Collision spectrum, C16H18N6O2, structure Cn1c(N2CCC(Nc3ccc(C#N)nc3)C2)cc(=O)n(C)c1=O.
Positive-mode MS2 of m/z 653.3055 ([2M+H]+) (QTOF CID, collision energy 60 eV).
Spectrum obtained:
327.156 ... 100 / 270.136 ... 25 / 208.109 ... 19 / 180.077 ... 18 / 189.115 ... 8 / 168.078 ... 6 / 172.088 ... 4 / 82.029 ... 4 / 151.086 ... 3 / 257.103 ... 2 / 95.062 ... 2
